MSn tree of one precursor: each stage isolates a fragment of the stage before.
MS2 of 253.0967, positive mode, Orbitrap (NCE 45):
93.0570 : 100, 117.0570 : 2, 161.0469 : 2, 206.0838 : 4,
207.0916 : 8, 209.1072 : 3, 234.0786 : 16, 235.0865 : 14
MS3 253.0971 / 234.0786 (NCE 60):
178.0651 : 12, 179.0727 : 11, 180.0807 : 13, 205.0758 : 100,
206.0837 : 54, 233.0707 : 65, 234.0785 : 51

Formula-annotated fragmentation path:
C15H13N2O2+, minus H3O gives C15H10N2O+
Adduct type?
[M+H]+
Formula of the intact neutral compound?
C15H12N2O2
SMILES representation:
O=C(O)c1cc2ccccc2n1Cc1ccncc1
